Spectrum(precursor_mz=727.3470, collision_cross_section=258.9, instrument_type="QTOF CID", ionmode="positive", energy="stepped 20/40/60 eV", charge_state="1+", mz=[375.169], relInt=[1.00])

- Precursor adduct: [2M+Na]+
- What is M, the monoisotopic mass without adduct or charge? 352.1787
- Formula: C21H24N2O3
- Calculated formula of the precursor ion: C42H48N4NaO6+
